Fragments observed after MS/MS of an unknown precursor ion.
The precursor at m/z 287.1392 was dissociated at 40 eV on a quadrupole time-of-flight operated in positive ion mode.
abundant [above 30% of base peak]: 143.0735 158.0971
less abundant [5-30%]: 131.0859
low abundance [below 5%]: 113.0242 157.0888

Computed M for [M+H]+: 287.1392 - 1.0073 = 286.1319
Mass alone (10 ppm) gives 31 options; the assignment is C16H18N2O3, error +0.6 ppm, RDBE 9.
Fragment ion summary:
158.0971 C11H12N+, loss of C5H7NO3
143.0735 C10H9N+, loss of C6H10NO3
113.0242 C5H5O3+, loss of C11H14N2
Explained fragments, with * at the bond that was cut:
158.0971 *CCc1c[nH]c2cc(C)ccc12
143.0735 *Cc1c[nH]c2cc(C)ccc12
113.0242 *C(=O)C1CC1C(=O)O
Conclusion: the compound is Cc1ccc2c(CCNC(=O)C3CC3C(=O)O)c[nH]c2c1, formula C16H18N2O3.
